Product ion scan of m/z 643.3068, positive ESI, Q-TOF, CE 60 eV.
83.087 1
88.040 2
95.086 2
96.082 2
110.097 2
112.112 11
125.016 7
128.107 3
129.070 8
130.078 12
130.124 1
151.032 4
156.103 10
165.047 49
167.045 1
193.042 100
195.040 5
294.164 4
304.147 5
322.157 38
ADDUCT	[2M+H]+
FORMULA	C18H24ClNO2
FRAGMENTS	322.157 C18H25ClNO2+, 193.042 C11H10ClO+, 165.047 C10H10Cl+, 156.103 C8H14NO2+, 130.078 C10H10+, 129.070 C10H9+, 125.016 C7H6Cl+, 112.112 C7H14N+
SMILES	OC(C)C1CCN(C(=O)C2(Cc3cccc(Cl)c3)CC2)CC1
